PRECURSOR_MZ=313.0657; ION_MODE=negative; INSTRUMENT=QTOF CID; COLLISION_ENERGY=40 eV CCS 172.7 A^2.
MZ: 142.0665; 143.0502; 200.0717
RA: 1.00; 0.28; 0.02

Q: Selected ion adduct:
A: [M-H]-
Q: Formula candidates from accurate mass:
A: C16H14N2O3S (+1.5 ppm), C10H20Cl2N4OS (-1.6 ppm), C11H14F4N2O2S (+5.6 ppm), C12H20ClFO4S (-8.0 ppm), C12H16ClN4O2P (+9.7 ppm); 66 CHNOPSFCl formulas within 10 ppm
Q: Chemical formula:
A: C16H14N2O3S
Q: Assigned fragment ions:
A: 143.0502 C10H7O-
Q: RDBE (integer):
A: 11
Q: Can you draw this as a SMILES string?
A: O=C(COc1ccc2ccccc2c1)NCc1csc(=O)[nH]1
